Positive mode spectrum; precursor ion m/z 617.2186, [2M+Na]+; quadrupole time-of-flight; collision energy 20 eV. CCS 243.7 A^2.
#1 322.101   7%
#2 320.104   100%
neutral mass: 297.1147
formula: C13H19N3O3S
precursor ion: C26H38N6NaO6S2+
